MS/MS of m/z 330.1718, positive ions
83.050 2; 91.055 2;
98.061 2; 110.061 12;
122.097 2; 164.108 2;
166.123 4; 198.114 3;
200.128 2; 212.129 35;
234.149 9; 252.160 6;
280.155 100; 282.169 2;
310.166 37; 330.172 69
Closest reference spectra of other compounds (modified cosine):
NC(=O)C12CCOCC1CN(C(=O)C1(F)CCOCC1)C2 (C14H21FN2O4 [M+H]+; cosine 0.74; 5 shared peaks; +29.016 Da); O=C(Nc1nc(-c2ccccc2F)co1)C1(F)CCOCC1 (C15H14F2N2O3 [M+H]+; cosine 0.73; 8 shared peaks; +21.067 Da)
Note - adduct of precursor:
[M+H]+
Formula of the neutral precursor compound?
C16H24FNO5
Identify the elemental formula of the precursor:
C16H25FNO5+
Which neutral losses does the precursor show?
FH (hydrogen fluoride) to 310.166
Report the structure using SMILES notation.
O=C(O)C1CCC(C2CCN(C(=O)C3(F)CCOCC3)CC2)O1
MS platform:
Bruker timsTOF Pro 2
Which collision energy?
20/40/60 eV combined
Collision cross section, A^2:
170.6
